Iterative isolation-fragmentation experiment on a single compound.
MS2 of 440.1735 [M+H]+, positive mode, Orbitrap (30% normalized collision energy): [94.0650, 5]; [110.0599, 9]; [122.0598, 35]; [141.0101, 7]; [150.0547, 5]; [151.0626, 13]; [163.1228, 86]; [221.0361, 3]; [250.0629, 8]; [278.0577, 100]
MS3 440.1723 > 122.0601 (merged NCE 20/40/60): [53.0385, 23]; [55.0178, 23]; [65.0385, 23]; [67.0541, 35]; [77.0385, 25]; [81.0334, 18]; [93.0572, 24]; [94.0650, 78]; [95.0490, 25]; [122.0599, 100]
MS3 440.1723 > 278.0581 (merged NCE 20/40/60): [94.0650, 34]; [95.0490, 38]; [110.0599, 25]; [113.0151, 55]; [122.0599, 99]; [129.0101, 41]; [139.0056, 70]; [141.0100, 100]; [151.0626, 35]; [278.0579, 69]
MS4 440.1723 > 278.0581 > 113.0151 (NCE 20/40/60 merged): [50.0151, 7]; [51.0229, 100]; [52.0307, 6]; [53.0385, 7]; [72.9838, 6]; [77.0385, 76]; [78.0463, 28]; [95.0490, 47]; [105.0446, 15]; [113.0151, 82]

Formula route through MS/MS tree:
C24H27ClN3O3+ -(C17H19ClN2O2)-> C7H8NO+
C24H27ClN3O3+ -(C10H14N2)-> C14H13ClNO3+ -(C8H7NO3)-> C6H6Cl+
- Provide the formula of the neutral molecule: C24H26ClN3O3
- In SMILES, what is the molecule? O=C(COc1ccc(Cl)cc1)NCC(c1ccco1)N1CCN(c2ccccc2)CC1
